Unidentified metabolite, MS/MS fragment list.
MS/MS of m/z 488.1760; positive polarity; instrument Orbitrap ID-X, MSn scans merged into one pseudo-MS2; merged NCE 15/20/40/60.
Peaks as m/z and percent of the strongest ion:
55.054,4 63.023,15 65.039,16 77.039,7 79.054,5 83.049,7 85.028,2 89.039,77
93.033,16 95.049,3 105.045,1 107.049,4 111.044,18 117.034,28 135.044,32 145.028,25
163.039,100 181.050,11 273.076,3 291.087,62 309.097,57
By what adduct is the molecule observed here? [M+NH4]+
Molecular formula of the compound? C21H26O12
Tentative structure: O=C(C=Cc1ccc(O)c(O)c1)OC1C(O)C=CC(OC2OC(CO)C(O)C(O)C2O)C1O
